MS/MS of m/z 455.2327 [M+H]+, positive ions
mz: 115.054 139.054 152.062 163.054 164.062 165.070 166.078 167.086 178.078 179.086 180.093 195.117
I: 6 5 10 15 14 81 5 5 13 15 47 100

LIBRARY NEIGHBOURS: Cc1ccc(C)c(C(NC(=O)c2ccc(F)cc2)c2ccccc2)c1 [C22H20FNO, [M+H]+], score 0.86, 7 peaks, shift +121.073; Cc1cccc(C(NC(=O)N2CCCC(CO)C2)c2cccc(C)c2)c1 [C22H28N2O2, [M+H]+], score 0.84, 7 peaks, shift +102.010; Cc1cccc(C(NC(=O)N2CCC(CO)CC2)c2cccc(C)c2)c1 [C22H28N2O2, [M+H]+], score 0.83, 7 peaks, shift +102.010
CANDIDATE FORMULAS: C22H40Cl2O5 (+0.3 ppm), C29H30N2O3 (-0.5 ppm), C15H33F3N4O8 (+0.8 ppm), C13H34Cl2F2N10O (-1.7 ppm); 73 CHNOPSFCl formulas within 5 ppm
FORMULA: C29H30N2O3
PRECURSOR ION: C29H31N2O3+
FRAGMENTS: 195.117 C15H15+, 180.093 C14H12+, 179.086 C14H11+
RDBE: 16
SMILES: Cc1ccc(C(NC(=O)Cc2ccc(OCc3c(C)noc3C)cc2)c2ccccc2)c(C)c1
INSTRUMENT: Orbitrap ID-X, MSn scans merged into one pseudo-MS2
COLLISION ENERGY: NCE 15/20/40/60 merged
